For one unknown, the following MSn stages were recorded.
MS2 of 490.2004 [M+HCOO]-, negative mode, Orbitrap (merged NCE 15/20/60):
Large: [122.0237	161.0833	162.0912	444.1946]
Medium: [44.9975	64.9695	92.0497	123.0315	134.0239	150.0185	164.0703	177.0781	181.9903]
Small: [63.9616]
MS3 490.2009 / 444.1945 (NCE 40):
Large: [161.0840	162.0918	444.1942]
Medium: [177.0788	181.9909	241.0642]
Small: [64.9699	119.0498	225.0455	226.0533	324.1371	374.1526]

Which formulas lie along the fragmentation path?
C24H32N3O6S-, minus CH2O2 gives C23H30N3O4S-
Formula: C23H31N3O4S
Report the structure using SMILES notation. c1cc(S(=O)(=O)NCCCN2CCOC(c3ccccc3)C2)ccc1NC(=O)C(C)C
